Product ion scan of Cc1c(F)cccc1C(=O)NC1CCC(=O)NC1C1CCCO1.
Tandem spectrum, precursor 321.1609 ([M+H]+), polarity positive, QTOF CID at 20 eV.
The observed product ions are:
Masse 137.040 Int. 100
Masse 321.162 Int. 35
Masse 168.102 Int. 7
Masse 303.151 Int. 7
Masse 109.045 Int. 3
Masse 151.076 Int. 2
